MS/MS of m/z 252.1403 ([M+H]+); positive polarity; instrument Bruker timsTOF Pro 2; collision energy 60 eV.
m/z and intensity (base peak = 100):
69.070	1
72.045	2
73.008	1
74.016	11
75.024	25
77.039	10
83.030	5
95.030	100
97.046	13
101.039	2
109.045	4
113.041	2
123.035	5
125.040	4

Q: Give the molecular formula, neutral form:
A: C14H18FNO2
Q: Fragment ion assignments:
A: 125.040 C7H6FO+; 109.045 C7H6F+; 97.046 C6H6F+; 95.030 C6H4F+; 83.030 C5H4F+
Q: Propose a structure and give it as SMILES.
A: c1(F)ccc(OCCC(=O)NC2CCCC2)cc1
Q: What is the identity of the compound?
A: N-cyclopentyl-3-(4-fluorophenoxy)propanamide
